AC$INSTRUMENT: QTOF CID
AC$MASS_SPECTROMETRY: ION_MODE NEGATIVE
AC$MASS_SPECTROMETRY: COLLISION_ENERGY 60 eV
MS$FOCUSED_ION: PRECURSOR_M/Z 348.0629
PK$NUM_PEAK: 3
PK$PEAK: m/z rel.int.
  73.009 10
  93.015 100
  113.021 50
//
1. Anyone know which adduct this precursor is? [M-H]-
2. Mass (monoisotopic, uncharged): 349.0697
3. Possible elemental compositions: C11H16F5N3S2 (-1.2 ppm), C16H13F2N3O2S (+1.5 ppm), C10H16Cl2F3N5O (+5.1 ppm), C14H17ClFNO6 (-7.6 ppm), C14H21ClNO3PS (+9.6 ppm); 106 CHNOPSFCl formulas within 10 ppm
4. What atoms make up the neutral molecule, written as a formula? C16H13F2N3O2S
5. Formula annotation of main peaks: 113.021 C6H3F2-; 93.015 C6H2F-
6. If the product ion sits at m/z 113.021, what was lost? C10H9N3O2S
7. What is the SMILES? N#Cc1ccc(NC2CC2)c(NS(=O)(=O)c2c(F)cccc2F)c1
